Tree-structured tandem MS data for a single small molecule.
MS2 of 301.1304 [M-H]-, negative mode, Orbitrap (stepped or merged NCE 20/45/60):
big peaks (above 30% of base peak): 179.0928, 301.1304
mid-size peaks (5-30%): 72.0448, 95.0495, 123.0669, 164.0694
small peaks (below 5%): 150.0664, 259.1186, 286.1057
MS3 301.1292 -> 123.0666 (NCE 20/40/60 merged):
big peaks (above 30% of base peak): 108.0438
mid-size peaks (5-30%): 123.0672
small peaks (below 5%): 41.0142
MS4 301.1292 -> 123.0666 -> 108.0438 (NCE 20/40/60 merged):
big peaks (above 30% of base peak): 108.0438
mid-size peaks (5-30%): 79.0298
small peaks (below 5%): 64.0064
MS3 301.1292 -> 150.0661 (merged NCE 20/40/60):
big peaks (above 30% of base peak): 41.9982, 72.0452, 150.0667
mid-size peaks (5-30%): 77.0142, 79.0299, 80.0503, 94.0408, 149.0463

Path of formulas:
C15H17N4O3- -(C8H9NO2)-> C7H8N3O-
Formula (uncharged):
C15H18N4O3
SMILES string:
Cc1cc(C(=O)Nc2nn(C)c3c2CC(C)C(=O)N3)c(C)o1
